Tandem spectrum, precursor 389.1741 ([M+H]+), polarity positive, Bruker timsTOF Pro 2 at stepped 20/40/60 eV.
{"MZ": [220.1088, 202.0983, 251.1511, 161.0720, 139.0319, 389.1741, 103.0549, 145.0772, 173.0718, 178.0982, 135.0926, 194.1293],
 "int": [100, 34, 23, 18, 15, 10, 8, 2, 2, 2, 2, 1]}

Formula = C20H25ClN4O2
Smiles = CC(=O)NCC1CCn2ncc(C(=O)N(C)C(C)c3cccc(Cl)c3)c2C1
